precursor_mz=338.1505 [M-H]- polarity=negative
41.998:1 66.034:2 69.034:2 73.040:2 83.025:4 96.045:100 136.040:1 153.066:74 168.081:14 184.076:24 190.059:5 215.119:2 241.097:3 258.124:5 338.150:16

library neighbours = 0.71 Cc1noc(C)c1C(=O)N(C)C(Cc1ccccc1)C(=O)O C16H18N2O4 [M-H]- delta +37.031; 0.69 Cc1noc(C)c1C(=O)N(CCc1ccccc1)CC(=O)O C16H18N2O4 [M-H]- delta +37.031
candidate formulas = C19H21N3O3 (-1.5 ppm), C12H18FN9O2 (+3.0 ppm), C12H26FN5OS2 (+4.4 ppm), C13H26ClN3O5 (+4.9 ppm); 24 CHNOPSFCl formulas within 5 ppm
formula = C19H21N3O3
groups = amide, benzene ring, indole, furan
smiles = c1ccc2c(CCCC(=O)NCC(=O)NCc3ccco3)c[nH]c2c1
name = N-({[(furan-2-yl)methyl]carbamoyl}methyl)-4-(1H-indol-3-yl)butanamide
instrument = Orbitrap ID-X
collision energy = NCE 30
